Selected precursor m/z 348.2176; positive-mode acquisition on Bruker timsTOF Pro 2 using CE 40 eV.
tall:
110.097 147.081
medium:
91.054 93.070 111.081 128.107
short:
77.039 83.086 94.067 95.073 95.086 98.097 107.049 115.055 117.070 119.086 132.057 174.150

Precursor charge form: [M+H]+. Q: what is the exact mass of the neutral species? 347.2097. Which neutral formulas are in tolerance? C13H26F5N5 (-1.5 ppm), C20H29NO4 (+1.9 ppm), C21H25N5 (-1.9 ppm), C18H26FN5O (-5.2 ppm), C13H26FN7O3 (+6.4 ppm); 22 CHNOPSFCl formulas within 10 ppm. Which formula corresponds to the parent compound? C20H29NO4. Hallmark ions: 91.054 = benzyl/tropylium; 77.039 = phenyl. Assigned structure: CCOC1CC(CO)(NC(=O)C2CCc3ccc(OC)cc32)C1(C)C.
